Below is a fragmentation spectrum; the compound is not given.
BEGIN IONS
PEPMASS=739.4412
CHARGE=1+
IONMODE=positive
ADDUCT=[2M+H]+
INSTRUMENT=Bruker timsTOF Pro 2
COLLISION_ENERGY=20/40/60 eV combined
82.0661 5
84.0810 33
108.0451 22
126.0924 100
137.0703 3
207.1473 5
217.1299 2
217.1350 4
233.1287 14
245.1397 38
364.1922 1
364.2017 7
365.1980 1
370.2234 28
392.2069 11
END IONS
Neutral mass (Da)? 369.2165
State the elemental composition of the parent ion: C40H55N10O4+
Annotate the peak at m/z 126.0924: C7H12NO+
Chemical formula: C20H27N5O2
In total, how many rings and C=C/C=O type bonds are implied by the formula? 10
What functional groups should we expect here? amide; piperidine; alkyne
Resolved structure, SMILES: C#CCCC1(CCNC(=O)c2ccc(C3CCCCN3C(C)=O)n2C)N=N1
